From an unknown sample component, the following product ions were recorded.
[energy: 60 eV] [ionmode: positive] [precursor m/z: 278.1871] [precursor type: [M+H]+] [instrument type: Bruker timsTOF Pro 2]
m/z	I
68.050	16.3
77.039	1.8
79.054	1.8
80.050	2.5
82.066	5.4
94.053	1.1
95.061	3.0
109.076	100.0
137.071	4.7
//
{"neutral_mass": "277.1790", "precursor_ion": "C15H24N3O2+", "formula": "C15H23N3O2", "rdbe": "6", "groups": "amide, morpholine, pyrazole", "smiles": "C1CCC1C1COCCN1C(=O)Cc1cn(C)nc1C"}
